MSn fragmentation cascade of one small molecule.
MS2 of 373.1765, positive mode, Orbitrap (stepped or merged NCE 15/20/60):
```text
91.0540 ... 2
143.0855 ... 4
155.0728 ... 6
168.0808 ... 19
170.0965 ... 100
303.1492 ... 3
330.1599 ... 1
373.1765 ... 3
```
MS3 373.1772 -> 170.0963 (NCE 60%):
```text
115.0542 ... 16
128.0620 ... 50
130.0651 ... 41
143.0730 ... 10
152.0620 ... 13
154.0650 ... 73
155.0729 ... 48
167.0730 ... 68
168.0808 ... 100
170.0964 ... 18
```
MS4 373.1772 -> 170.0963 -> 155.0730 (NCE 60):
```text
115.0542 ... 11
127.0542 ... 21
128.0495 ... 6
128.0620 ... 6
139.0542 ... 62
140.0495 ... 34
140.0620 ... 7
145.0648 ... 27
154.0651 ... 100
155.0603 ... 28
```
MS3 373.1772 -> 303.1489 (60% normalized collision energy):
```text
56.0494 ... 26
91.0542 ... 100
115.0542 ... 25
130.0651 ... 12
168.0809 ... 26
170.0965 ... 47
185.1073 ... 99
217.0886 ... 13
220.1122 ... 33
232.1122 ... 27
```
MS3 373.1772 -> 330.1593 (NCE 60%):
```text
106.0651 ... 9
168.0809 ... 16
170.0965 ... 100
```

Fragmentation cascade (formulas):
C21H21N6O+ -(C9H9N5O)-> C12H12N+ -(CH3)-> C11H9N+
C21H21N6O+ -(CH2N4)-> C20H19N2O+
ADDUCT	[M+H]+
FORMULA	C21H20N6O
SMILES	O=C(NC1CCCc2c1[nH]c1ccccc21)C(c1ccccc1)n1cnnn1
NAME	(2S)-2-phenyl-N-(2,3,4,9-tetrahydro-1H-carbazol-1-yl)-2-(1H-tetrazol-1-yl)acetamide
